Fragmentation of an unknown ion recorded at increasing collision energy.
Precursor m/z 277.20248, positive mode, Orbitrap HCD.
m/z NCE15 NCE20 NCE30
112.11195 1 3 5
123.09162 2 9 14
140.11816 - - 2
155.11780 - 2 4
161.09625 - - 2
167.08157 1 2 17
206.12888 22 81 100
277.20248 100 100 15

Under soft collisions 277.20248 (C15H25N4O+) leads; under hard collisions 206.12888 (C11H16N3O+) leads.
Which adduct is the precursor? [M+H]+. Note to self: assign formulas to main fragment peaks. 206.12888 C11H16N3O+; 123.09162 C7H11N2+. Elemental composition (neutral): C15H24N4O. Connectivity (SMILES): CC(CNC(=O)c1ncc2n1CCCC2)N1CCCC1.
